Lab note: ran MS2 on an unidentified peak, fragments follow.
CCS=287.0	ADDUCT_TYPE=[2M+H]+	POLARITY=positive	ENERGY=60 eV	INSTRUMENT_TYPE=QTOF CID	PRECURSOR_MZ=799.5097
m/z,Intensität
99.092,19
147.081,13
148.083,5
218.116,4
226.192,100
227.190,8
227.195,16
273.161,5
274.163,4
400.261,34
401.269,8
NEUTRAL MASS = 399.2522
PRECURSOR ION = C46H67N6O6+
FRAGMENTS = 400.261 C23H34N3O3+, 273.161 C16H21N2O2+, 226.192 C12H24N3O+, 218.116 C13H16NO2+, 147.081 C10H11O+, 99.092 C5H11N2+
FORMULA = C23H33N3O3
RDBE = 9
GROUPS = amide; phenol; tertiary amine; benzene ring; piperazine
SMILES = O=C(CN1CCN(C(=O)C2CCCc3c(O)cccc32)CC1)NC1CCCCC1
